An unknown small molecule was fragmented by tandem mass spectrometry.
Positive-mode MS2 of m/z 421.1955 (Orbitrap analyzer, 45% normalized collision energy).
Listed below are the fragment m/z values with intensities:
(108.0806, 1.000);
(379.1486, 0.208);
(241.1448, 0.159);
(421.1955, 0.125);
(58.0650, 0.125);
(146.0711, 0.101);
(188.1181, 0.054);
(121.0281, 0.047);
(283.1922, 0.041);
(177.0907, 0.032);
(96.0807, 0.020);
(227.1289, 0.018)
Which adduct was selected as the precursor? [M+H]+
Formula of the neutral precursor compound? C20H23F3N6O
Total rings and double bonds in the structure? 11
Notes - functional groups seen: tertiary amine, aniline nitrogen, benzene ring, pyrrolidine, imidazole, trifluoromethyl
Any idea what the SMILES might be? CC(C)n1c(N2CC3CN(Cc4nnc(C(F)(F)F)o4)CC3C2)nc2ccccc21
